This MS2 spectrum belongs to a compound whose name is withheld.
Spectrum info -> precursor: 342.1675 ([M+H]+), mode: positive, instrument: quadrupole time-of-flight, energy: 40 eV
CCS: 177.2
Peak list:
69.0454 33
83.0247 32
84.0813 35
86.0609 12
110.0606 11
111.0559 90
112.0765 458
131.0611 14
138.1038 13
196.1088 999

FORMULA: C16H19N7O2
SMILES: Cc1noc(C2CN(Cc3nnnn3-c3ccccc3)CC(C)O2)n1
